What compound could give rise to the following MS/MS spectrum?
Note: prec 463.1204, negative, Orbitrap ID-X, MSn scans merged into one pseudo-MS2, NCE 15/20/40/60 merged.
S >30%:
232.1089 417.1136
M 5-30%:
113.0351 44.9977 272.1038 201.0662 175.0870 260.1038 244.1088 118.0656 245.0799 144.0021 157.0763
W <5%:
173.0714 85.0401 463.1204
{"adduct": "[M+HCOO]-", "neutral_mass": "418.1208", "precursor_ion": "C21H21ClFN4O5-", "fragments": "417.1136 C20H19ClFN4O3-, 232.1089 C12H14N3O2-, 113.0351 C4H5N2O2-", "neutral_losses": "CH2O2 (formic acid from the adduct) to 417.1136", "formula": "C20H20ClFN4O3", "rdbe": "12", "groups": "amide, lactam, aniline nitrogen, benzene ring, aryl fluoride, aryl chloride", "smiles": "c1ccc(C(=O)NCC(=O)NC)cc1NC1CCN(c2ccc(Cl)c(F)c2)C1=O"}
